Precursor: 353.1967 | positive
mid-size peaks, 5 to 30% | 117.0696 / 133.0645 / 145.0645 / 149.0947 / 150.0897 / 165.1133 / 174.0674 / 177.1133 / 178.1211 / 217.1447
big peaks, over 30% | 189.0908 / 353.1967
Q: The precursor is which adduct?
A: [M+H]+
Q: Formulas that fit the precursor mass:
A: C17H28ClF3N2 (+0.3 ppm), C20H24N4O2 (-1.4 ppm), C15H27F3N4S (-4.1 ppm), C17H25FN4O3 (-4.7 ppm); 21 CHNOPSFCl formulas within 5 ppm
Q: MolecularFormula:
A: C20H24N4O2
Q: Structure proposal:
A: c1nc(N2CCCC2)cc(N2CCCC2c2ccc3c(c2)OCCO3)n1
Q: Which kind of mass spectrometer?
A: Orbitrap ID-X
Q: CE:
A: merged NCE 20/45/60
